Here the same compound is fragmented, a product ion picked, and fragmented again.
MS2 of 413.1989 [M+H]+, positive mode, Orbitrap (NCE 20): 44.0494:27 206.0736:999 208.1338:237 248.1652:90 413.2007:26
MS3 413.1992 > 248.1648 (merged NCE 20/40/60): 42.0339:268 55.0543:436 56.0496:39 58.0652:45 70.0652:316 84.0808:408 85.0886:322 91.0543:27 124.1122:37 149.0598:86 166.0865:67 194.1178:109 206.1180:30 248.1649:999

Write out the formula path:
C24H30ClN2O2+ -(C9H8ClN)-> C15H22NO2+
1. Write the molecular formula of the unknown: C24H29ClN2O2
2. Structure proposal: CC(C)(Cc1c[nH]c2ccc(Cl)cc12)NCCOc1ccccc1OCC1CC1
